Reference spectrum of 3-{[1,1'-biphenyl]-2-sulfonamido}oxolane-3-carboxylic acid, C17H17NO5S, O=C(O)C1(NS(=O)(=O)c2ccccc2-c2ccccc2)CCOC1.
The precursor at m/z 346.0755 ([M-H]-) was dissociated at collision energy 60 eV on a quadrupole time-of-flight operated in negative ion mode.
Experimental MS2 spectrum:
m/z (Th),Abundance,label
63.9615,2,O2S-
78.9731,12,HNO2S-
92.0513,2,
153.0707,100,C12H9-
165.0712,67,
166.0660,44,
168.0813,7,
169.0680,4,
169.0903,5,
194.0612,4,
232.0452,4,C12H10NO2S-
CCS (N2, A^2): 174.5
